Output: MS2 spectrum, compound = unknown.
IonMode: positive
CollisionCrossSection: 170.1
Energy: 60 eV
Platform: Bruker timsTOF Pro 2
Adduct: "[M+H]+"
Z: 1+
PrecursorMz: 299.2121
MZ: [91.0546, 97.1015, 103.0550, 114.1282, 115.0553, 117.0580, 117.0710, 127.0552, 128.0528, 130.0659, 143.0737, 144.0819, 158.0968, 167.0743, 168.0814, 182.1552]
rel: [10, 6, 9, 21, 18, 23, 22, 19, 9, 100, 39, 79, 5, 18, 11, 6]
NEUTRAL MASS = 298.2045
FORMULA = C19H26N2O
SMILES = CC1CC(C)CN(C(=O)CCCc2c[nH]c3ccccc23)C1
NAME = 1-(3,5-dimethylpiperidin-1-yl)-4-(1H-indol-3-yl)butan-1-one
